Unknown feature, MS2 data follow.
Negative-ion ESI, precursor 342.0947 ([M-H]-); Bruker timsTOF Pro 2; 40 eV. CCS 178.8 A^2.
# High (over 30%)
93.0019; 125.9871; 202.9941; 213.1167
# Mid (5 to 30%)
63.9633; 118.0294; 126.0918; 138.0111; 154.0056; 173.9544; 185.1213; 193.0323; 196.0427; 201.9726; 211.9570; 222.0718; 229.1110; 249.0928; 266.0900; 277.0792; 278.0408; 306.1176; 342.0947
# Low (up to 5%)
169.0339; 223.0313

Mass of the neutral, [M-H]- basis: 342.0947 + 1.0073 = 343.1020 Da
Considering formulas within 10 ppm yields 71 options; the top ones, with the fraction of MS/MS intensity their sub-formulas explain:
C14H16ClF2N5O +2.4 ppm, 92%
C16H22ClNO3S +3.2 ppm, 99%
C15H22NO4PS +3.7 ppm, 95%
Alternative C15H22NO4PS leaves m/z 306.1176 unexplained; C16H22ClNO3S annotates it as C16H20NO3S-.
Best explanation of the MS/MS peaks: C16H22ClNO3S (+3.2 ppm, RDBE 6).
Assigned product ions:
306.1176 C16H20NO3S-, loss of hydrogen chloride (ClH)
213.1167 C14H15NO-, loss of C2H6ClO2S
202.9941 C8H8ClO2S-, loss of C8H13NO
201.9726 C7H5ClNO2S-, loss of C9H16O
196.0427 C9H10NO2S-, loss of C7H11ClO
185.1213 C13H15N-, loss of C3H6ClO3S
173.9544 C6H3ClO2S-, loss of C10H18NO
138.0111 C7H5ClN-, loss of C9H16O3S
93.0019 C2H5O2S-, loss of C14H16ClNO
Substructures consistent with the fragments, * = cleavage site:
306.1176 *c1cc(CNC(=O)C2(CCC)CC2)cc(S(=O)(=O)CC)c1
213.1167 *c1cc(*)cc(CNC(=O)C2(CCC)CC2)c1
202.9941 *c1cc(Cl)cc(S(=O)(=O)CC)c1
201.9726 *NCc1cc(Cl)cc(S(*)(=O)=O)c1
Formula C16H22ClNO3S - structure CCCC1(C(=O)NCc2cc(Cl)cc(S(=O)(=O)CC)c2)CC1.
